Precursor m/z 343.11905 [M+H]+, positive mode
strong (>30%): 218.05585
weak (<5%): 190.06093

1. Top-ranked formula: C17H15FN4O3
2. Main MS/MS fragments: 218.05585 C10H8N3O3+, 190.06093 C9H8N3O2+
3. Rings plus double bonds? 12
4. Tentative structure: Cc1ccc(F)c(NC(=O)Cn2cc(-c3nnc(C)o3)ccc2=O)c1
5. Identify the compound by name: N-(2-FLUORO-5-METHYLPHENYL)-2-[5-(5-METHYL-1,3,4-OXADIAZOL-2-YL)-2-OXO-1,2-DIHYDROPYRIDIN-1-YL]ACETAMIDE
6. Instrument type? Orbitrap ID-X
7. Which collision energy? NCE 15%
